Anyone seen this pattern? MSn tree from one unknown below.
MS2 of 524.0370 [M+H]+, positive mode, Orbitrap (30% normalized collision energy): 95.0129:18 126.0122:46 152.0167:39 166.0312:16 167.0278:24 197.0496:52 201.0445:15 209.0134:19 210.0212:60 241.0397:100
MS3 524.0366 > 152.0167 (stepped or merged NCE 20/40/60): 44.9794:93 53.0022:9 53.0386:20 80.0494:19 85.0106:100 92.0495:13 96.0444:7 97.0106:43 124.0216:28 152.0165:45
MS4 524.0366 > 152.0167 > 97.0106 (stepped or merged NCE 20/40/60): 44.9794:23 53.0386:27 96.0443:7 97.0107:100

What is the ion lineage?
C19H18N5O7S3+ -(C12H12N4O6S2)-> C7H6NOS+ -(C2HNO)-> C5H5S+
Suggest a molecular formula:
C19H17N5O7S3
Give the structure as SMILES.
O=C(SCC1=C(C(=O)O)N2C(=O)C(NC(=O)C(=NOC)c3csc(N)n3)C2SC1)c1ccco1
Which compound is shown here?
Ceftiofur
